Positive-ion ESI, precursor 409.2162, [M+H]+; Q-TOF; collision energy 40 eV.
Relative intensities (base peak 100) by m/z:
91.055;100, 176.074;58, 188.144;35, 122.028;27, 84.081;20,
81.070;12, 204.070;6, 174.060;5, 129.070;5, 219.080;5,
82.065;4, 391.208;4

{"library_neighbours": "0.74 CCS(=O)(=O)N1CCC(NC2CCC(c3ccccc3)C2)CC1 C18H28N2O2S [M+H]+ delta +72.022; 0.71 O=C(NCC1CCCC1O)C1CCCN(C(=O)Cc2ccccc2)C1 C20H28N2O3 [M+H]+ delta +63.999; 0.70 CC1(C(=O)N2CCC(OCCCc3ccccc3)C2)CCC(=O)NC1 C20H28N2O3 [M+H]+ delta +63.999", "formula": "C21H32N2O4S", "precursor_ion": "C21H33N2O4S+", "groups": "amide, alcohol, sulfonamide, benzene ring, piperidine", "name": "N-benzyl-1-(ethanesulfonyl)-N-[(1-hydroxycyclopentyl)methyl]piperidine-4-carboxamide", "smiles": "CCS(=O)(=O)N1CCC(C(=O)N(Cc2ccccc2)CC2(O)CCCC2)CC1"}
